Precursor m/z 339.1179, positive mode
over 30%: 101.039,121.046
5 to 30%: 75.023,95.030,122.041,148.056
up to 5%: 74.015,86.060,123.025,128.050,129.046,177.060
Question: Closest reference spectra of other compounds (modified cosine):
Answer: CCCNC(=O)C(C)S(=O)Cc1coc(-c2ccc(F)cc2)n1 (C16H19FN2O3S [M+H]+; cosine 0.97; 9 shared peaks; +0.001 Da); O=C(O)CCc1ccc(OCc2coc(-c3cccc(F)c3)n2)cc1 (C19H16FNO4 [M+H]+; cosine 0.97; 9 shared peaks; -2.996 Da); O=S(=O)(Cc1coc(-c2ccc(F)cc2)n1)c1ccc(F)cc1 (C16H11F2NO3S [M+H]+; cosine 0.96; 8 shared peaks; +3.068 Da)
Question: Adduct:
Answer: [M+H]+
Question: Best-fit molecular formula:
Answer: C16H19FN2O3S
Question: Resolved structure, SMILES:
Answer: CCCNC(=O)C(C)S(=O)Cc1coc(-c2cccc(F)c2)n1
Question: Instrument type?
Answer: Bruker timsTOF Pro 2
Question: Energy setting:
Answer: 60 eV
Question: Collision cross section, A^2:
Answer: 177.0
